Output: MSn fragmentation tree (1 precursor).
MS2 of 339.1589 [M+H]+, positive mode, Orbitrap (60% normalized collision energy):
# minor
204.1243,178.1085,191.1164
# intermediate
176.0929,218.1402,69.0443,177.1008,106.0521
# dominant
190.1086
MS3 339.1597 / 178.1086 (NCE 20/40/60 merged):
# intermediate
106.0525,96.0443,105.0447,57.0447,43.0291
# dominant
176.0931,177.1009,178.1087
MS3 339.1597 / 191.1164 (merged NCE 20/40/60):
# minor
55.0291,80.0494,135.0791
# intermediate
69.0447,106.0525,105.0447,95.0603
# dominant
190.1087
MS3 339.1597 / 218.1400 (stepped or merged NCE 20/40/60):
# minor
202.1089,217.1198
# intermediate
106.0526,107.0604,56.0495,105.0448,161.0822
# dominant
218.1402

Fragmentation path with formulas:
C14H23N6O2S+, minus C6H11NO2S gives C8H12N5+
C14H23N6O2S+, minus C5H10NO2S gives C9H13N5+
C14H23N6O2S+, minus C3H7NO2S gives C11H16N5+
Composition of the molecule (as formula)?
C14H22N6O2S
Candidate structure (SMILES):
C1CN(c2nnc(-c3cccn3C)n2C)CCN1S(=O)(=O)CC
